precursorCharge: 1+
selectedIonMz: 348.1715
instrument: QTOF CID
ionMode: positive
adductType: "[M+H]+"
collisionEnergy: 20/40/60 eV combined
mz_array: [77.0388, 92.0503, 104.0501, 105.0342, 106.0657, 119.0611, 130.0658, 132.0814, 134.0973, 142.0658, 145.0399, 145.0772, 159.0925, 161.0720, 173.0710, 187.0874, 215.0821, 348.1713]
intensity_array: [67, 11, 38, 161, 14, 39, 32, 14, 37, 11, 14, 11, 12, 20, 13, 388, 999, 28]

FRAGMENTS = 215.0821 C12H11N2O2+, 187.0874 C11H11N2O+, 119.0611 C7H7N2+, 104.0501 C7H6N+, 77.0388 C6H5+
FORMULA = C21H21N3O2
GROUPS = amide; benzene ring
SMILES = CC1CN(C(=O)CCCc2nnc(-c3ccccc3)o2)c2ccccc21
